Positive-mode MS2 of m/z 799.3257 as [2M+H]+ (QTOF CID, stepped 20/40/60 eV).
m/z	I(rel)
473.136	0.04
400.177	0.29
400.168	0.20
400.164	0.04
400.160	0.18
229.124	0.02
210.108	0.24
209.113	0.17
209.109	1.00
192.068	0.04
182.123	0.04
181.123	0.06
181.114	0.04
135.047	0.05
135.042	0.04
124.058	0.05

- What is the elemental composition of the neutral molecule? C21H22FN3O4
- Peak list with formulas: 181.114 C10H14FN2+
- Double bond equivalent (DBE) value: 12
- Any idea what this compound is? N-[1-(2-fluorophenyl)-2-oxopyrrolidin-3-yl]-2-[(3-methoxyphenyl)formamido]-N-methylacetamide
- Suggested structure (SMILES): c1cc(OC)cc(C(=O)NCC(=O)N(C)C2CCN(c3ccccc3F)C2=O)c1
